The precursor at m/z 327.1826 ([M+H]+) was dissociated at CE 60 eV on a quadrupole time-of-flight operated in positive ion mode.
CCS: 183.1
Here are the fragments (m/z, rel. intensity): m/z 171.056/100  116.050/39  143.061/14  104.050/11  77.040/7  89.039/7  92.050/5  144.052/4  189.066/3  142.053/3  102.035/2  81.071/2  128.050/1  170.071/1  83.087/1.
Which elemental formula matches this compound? C18H22N4O2. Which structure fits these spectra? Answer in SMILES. CNC(=O)C1CCC(NC(=O)c2cn(-c3ccccc3)cn2)CC1.
